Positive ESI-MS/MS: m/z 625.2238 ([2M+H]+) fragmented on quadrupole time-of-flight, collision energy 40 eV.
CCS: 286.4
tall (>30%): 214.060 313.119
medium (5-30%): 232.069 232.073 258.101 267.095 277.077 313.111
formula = C13H12N8O2
precursor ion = C26H25N16O4+
fragments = 214.060 C11H8N3O2+
groups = amide; benzene ring; pyrazole
smiles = NC(=O)c1cc(C(=O)NCc2nnn[nH]2)nn1-c1ccccc1
name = 1-phenyl-N3-[(1H-1,2,3,4-tetrazol-5-yl)methyl]-1H-pyrazole-3,5-dicarboxamide
